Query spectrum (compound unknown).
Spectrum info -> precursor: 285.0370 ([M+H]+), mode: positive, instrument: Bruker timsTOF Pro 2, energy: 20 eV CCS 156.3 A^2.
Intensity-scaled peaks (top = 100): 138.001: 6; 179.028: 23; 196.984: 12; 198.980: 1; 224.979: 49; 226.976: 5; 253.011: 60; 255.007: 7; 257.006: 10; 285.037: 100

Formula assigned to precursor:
C11H13N2O3S2+
Exercise: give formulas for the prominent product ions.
257.006 C9H9N2O3S2+; 253.011 C10H9N2O2S2+; 224.979 C8H5N2O2S2+; 196.984 C7H5N2OS2+; 179.028 C8H7N2OS+
MolecularFormula:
C11H12N2O3S2
What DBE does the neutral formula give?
7
Groups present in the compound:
ester, methoxy, thioether, thiophene, pyrimidine
Enter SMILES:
CCn1c(SCC(=O)OC)nc2ccsc2c1=O
